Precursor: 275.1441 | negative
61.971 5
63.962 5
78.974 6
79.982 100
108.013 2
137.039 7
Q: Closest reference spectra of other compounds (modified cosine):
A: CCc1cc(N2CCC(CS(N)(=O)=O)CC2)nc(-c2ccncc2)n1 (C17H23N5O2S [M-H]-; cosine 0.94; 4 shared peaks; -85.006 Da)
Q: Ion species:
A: [M-H]-
Q: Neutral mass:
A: 276.1508
Q: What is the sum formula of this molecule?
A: C12H24N2O3S
Q: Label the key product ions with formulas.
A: 137.039 C3H9N2O2S-, 79.982 H2NO2S-, 78.974 HNO2S-
Q: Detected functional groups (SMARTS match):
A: amide, sulfonamide
Q: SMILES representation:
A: CCC1CCC(C(=O)NCC(C)S(N)(=O)=O)CC1
Q: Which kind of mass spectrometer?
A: Bruker timsTOF Pro 2
Q: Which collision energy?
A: 40 eV
